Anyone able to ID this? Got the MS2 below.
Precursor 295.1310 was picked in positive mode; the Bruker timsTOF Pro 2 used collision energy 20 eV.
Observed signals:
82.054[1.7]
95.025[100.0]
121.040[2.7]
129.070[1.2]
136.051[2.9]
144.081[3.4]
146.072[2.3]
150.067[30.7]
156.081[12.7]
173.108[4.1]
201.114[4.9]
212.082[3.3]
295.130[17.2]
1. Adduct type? [M+H]+
2. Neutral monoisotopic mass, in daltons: 294.1229
3. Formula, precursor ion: C15H15N6O+
4. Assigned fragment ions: 201.114 C11H13N4+; 150.067 C7H8N3O+; 95.025 C4H3N2O+
5. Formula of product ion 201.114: C11H13N4+
6. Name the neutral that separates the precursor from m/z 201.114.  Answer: C4H2N2O
7. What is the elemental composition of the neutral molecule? C15H14N6O
8. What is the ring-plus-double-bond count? 12
9. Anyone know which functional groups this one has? amide; benzene ring; pyrazole
10. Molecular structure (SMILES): O=C(c1cc[nH]n1)N1CC(n2cc(-c3ccccc3)nn2)C1
